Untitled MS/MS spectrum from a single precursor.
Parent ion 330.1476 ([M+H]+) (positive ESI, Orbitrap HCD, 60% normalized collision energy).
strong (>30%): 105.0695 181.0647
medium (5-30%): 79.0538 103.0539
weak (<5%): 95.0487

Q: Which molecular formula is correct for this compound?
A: C22H19NO2
Q: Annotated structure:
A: CC(NC(=O)C1c2ccccc2Oc2ccccc21)c1ccccc1
